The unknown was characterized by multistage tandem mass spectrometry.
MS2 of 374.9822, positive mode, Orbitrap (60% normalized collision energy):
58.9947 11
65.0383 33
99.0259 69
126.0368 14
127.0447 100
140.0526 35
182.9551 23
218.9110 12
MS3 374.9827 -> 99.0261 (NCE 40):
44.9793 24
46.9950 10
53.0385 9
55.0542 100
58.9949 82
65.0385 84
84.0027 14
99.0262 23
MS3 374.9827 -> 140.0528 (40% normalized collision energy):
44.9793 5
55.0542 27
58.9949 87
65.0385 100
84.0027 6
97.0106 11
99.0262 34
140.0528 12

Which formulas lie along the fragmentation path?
C13H16BrN2O2S2+ -(C8H9BrN2O2S)-> C5H7S+
C13H16BrN2O2S2+ -(C6H6BrNO2S)-> C7H10NS+
Q: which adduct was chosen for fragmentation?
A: [M+H]+
Q: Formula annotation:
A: C13H15BrN2O2S2
Q: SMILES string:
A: Cc1nc(C)c(CCNS(=O)(=O)c2ccc(Br)cc2)s1
